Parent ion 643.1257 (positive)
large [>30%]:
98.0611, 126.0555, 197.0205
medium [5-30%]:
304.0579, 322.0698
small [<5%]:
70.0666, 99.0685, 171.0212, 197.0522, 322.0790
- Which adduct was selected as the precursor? [2M+H]+
- Formula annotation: C14H15N3O2S2
- Structure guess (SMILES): Cc1ccc(-c2csc(NC(=O)CN3CCCC3=O)n2)s1
- MS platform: Bruker timsTOF Pro 2
- Collision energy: 60 eV
- CCS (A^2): 231.9
